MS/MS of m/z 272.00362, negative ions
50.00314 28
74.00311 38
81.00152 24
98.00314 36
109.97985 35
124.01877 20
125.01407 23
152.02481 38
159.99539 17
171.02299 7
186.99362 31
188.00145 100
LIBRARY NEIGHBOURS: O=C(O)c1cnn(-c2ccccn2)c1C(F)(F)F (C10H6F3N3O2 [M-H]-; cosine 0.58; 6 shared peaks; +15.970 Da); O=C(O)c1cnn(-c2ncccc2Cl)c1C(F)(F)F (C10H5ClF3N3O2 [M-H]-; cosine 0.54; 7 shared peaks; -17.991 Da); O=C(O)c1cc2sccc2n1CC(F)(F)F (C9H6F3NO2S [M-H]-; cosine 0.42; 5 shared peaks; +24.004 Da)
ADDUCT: [M-H]-
FORMULA: C10H6ClF2N3O2
FRAGMENTS: 188.00145 C9H3ClN3-; 109.97985 C5HClN-; 74.00311 C5N-
SMILES: c1nn(-c2ncccc2Cl)c(C(F)F)c1C(=O)O
INSTRUMENT: Orbitrap ID-X
COLLISION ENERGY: 60% (normalized)
